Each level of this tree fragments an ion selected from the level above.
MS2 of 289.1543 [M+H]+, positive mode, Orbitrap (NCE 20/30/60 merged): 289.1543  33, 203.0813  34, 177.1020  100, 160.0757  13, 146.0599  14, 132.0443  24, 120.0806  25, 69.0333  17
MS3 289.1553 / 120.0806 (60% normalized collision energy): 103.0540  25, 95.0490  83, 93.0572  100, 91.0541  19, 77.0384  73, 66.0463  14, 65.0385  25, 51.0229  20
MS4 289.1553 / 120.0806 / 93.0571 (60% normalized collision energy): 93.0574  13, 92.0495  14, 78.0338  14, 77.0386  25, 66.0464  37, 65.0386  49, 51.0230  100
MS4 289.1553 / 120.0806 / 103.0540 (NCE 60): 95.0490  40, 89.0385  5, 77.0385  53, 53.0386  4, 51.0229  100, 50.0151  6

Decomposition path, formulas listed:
C16H21N2O3+, minus C8H11NO3 gives C8H10N+, minus C2H3 gives C6H7N+
C16H21N2O3+, minus C8H11NO3 gives C8H10N+, minus H3N gives C8H7+
Molecular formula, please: C16H20N2O3. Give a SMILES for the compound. CC1OCCC1C(=O)Nc1ccc2c(c1)C(=O)N(C)CC2.
